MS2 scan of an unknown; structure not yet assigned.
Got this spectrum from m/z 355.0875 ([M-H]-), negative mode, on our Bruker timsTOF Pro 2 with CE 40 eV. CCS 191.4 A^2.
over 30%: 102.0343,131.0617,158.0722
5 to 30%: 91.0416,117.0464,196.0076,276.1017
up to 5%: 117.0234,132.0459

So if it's [M-H]-, the molecule itself is 355.0875 + 1.0073 = 356.0948 Da.
Candidates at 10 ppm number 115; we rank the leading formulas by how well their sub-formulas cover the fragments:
C12H19F2N2O6P -0.3 ppm, 100%
C17H16N4O3S +1.3 ppm, 100%
C14H17FN4O4S -1.9 ppm, 100%
Tied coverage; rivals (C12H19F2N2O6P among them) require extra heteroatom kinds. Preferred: C17H16N4O3S, +1.3 ppm, RDBE 12.
Taking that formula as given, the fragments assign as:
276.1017 C16H12N4O-, loss of CH3O2S
196.0076 C8H6NO3S-, loss of C9H9N3
158.0722 C9H8N3-, loss of C8H7NO3S
102.0343 C7H4N-, loss of C10H11N3O3S
In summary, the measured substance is Cc1nn(-c2ccccc2)nc1C(=O)Nc1cccc(S(C)(=O)=O)c1, of composition C17H16N4O3S.
